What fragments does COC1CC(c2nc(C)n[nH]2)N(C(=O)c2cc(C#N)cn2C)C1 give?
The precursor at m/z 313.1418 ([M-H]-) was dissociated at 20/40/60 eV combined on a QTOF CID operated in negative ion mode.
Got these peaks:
tall [> 30 %] | 120.0568 [C6H6N3-], 130.0415 [C7H4N3-], 148.0515 [C7H6N3O-], 281.1159 [C14H13N6O-], 313.1425 [C15H17N6O2-]
medium [5–30 %] | 91.0306 [C5H3N2-], 105.0464 [C6H5N2-], 175.0621 [C8H7N4O-]
Ion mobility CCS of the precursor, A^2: 174.5
